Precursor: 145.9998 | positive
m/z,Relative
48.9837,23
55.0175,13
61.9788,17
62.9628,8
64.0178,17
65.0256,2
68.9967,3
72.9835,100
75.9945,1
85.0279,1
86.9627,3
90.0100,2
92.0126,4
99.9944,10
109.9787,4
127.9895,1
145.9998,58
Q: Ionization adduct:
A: [M+H]+
Q: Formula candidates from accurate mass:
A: C4H4NO3P (-2.5 ppm), C5H4ClNO2 (-3.7 ppm)
Q: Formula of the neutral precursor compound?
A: C5H4ClNO2
Q: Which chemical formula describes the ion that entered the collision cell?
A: C5H5ClNO2+
Q: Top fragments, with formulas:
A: 109.9787 C5HClN+, 99.9944 C4H3ClN+, 64.0178 C4H2N+
Q: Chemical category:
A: Hydropyridines
Q: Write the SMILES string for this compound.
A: O=c1cc(O)c(Cl)c[nH]1
Q: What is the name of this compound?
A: Gimeracil
Q: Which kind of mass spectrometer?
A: Orbitrap ID-X
Q: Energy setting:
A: NCE 60
